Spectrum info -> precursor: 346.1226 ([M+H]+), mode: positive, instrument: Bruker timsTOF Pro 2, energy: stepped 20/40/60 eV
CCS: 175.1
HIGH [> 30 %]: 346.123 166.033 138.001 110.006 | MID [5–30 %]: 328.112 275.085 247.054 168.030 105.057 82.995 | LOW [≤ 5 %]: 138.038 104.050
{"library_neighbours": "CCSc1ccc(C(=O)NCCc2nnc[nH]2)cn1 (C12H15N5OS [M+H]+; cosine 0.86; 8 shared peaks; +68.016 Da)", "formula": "C17H19N3O3S", "neutral_losses": "H2O (water) to 328.112", "groups": "amide, thioether, benzene ring, pyridine", "name": "6-(ethylsulfanyl)-N-{3-[(methylcarbamoyl)methoxy]phenyl}pyridine-3-carboxamide", "smiles": "CCSc1ccc(C(=O)Nc2cccc(OCC(=O)NC)c2)cn1"}
